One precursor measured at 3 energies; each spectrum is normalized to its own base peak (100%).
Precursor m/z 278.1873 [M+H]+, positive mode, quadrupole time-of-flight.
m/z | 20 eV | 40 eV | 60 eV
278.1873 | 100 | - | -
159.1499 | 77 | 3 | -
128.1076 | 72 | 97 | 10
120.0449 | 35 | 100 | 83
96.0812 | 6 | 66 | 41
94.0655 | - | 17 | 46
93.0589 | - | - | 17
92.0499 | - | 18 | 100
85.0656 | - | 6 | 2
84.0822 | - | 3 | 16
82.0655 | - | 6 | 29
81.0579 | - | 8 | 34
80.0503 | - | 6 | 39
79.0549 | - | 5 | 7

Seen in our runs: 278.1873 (C15H24N3O2+) tops the low-energy scan, 92.0499 (C6H6N+) tops the high-energy scan.
{"fragments": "159.1499 C8H19N2O+, 128.1076 C7H14NO+, 120.0449 C7H6NO+, 96.0812 C6H10N+, 94.0655 C6H8N+, 93.0589 C6H7N+, 92.0499 C6H6N+, 84.0822 C5H10N+", "formula": "C15H23N3O2", "smiles": "COC1CC(CN(C)C(=O)Cc2cccnc2)N(C)C1", "name": "N-{[(2S,4S)-4-methoxy-1-methylpyrrolidin-2-yl]methyl}-N-methyl-2-(pyridin-3-yl)acetamide"}
